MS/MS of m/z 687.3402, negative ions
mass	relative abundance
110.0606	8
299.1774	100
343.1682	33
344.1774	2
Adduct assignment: [2M-H]-
Which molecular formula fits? C19H24N2O4
Which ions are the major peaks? 343.1682 C19H23N2O4-, 299.1774 C18H23N2O2-, 110.0606 C6H8NO-
Putative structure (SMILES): C1CN(C(=O)C2(C(=O)O)CC2)CCN1C(=O)C(C)(C)c1ccccc1
Instrument: Bruker timsTOF Pro 2
CE: 40 eV
CCS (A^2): 252.2
